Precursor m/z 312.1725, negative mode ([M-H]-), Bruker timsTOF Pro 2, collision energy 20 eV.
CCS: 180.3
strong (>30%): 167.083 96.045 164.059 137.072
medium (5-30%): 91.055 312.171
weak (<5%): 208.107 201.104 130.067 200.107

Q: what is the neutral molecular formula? C18H23N3O2
Give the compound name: 3-(5-cyclopropyl-3-methyl-1,2-oxazol-4-yl)-1-ethyl-1-(2-phenylethyl)urea
Structure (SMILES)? CCN(CCc1ccccc1)C(=O)Nc1c(C)noc1C1CC1
